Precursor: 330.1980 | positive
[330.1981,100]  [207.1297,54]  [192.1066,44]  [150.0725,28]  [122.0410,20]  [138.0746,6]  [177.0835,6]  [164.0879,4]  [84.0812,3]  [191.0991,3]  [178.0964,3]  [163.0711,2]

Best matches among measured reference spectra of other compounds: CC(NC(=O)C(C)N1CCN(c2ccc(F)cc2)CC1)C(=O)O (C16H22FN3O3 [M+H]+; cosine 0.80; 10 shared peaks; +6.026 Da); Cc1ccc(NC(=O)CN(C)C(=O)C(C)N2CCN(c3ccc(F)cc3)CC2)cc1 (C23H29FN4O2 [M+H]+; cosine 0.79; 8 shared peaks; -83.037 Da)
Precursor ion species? [M+H]+
Q: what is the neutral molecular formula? C19H24FN3O
Product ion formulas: 207.1297 C12H16FN2+; 192.1066 C11H13FN2+; 150.0725 C9H9FN+
Compound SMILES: CC1CN(c2ccccc2F)CCN1Cc1noc2c1CCCC2
Which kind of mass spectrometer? Bruker timsTOF Pro 2
CE: 20/40/60 eV combined
CCS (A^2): 183.1
